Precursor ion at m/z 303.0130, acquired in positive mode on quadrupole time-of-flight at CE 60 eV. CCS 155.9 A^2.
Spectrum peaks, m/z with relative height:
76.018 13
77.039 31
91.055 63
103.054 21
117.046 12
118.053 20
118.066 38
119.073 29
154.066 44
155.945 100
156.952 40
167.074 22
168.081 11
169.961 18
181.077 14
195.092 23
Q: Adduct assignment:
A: [M+H-CH3OH]+
Q: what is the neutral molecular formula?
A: C15H15BrN2O2
Q: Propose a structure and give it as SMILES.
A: COC(C(=O)N(C)c1ccc(Br)cn1)c1ccccc1
